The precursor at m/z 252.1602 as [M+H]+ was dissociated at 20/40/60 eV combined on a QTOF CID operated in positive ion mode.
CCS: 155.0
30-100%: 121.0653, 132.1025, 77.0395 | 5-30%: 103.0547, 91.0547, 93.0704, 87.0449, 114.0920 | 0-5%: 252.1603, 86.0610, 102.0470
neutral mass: 251.1521
precursor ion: C14H22NO3+
fragments: 132.1025 C6H14NO2+, 121.0653 C8H9O+, 114.0920 C6H12NO+, 103.0547 C8H7+, 93.0704 C7H9+, 91.0547 C7H7+, 87.0449 C4H7O2+, 77.0395 C6H5+
diagnostic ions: 91.0547 = benzyl/tropylium, 77.0395 = phenyl
formula: C14H21NO3
rdbe: 5
groups: carboxylic acid, phenol, tertiary amine, benzene ring
smiles: CCN(CCCC(=O)O)C(C)c1cccc(O)c1
